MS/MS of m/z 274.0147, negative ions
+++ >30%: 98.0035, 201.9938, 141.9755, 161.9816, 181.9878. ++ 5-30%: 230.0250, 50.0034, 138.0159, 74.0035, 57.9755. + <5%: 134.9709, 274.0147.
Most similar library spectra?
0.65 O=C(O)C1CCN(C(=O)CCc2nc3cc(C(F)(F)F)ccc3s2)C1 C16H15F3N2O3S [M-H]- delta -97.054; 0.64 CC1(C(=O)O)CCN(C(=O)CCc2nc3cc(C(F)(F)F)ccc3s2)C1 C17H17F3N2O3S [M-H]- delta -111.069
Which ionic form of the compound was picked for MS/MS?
[M-H]-
Calc. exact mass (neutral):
275.0228
What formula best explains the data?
C11H8F3NO2S
MS2 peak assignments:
201.9938 C8H3F3NS-, 181.9878 C8H2F2NS-, 161.9816 C8HFNS-
Output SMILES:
FC(F)(F)c1ccc2sc(CCC(=O)O)nc2c1
Instrument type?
Orbitrap ID-X, MSn scans merged into one pseudo-MS2
Collision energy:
NCE 20/30/40/60 merged
